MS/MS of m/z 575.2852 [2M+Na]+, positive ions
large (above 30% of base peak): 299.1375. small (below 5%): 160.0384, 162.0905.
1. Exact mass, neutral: 276.1474
2. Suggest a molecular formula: C15H20N2O3
3. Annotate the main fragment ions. 299.1375 C15H20N2NaO3+; 162.0905 C10H12NO+
4. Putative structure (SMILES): c1(C)cccc(C(=O)N2CCCCC2CCC(=O)O)n1
5. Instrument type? Bruker timsTOF Pro 2
6. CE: 40 eV
7. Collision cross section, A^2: 231.8
